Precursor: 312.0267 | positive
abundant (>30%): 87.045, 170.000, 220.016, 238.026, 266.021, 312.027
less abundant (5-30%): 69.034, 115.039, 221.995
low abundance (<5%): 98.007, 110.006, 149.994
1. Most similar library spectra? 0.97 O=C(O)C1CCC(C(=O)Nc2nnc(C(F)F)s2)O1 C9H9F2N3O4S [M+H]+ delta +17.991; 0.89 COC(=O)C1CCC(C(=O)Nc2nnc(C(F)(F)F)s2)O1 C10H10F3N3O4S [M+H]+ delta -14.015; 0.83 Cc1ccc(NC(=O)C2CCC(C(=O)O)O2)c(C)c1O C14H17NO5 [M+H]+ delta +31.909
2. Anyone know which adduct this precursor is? [M+H]+
3. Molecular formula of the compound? C9H8F3N3O4S
4. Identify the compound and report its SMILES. O=C(O)C1CCC(C(=O)Nc2nnc(C(F)(F)F)s2)O1
5. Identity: (2R,5S)-5-{[5-(trifluoromethyl)-1,3,4-thiadiazol-2-yl]carbamoyl}oxolane-2-carboxylic acid
6. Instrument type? Bruker timsTOF Pro 2
7. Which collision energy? stepped 20/40/60 eV
8. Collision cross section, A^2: 157.1
